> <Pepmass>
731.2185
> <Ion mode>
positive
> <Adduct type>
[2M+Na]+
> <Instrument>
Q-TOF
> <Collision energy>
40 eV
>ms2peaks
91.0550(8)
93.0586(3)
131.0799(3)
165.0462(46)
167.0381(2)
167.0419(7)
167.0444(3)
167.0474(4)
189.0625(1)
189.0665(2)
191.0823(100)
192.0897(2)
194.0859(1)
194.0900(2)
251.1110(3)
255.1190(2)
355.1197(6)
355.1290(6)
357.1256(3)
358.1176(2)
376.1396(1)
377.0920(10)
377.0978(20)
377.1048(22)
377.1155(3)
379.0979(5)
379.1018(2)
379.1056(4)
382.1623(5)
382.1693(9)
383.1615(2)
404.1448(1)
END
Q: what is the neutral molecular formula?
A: C20H19ClN2O2
Q: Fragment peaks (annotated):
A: 191.0823 C10H11N2O2+; 165.0462 C10H10Cl+; 91.0550 C7H7+
Q: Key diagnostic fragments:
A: 91.0550 = benzyl/tropylium
Q: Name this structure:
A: N-[1-(4-chlorophenyl)cyclobutyl]-2-oxo-1,2,3,4-tetrahydroquinoline-6-carboxamide
Q: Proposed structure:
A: O=C1CCc2cc(C(=O)NC3(c4ccc(Cl)cc4)CCC3)ccc2N1
